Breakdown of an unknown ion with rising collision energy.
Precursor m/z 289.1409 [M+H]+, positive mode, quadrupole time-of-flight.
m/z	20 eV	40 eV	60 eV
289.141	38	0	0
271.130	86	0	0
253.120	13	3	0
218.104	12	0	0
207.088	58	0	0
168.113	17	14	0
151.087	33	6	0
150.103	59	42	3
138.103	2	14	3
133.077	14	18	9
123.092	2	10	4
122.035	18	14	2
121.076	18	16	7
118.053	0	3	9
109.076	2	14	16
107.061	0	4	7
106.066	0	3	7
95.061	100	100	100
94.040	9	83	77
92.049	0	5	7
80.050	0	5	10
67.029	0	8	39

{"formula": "C13H16N6O2", "smiles": "Cn1cc(C2OCCC2NC(=O)c2nccnc2N)cn1"}
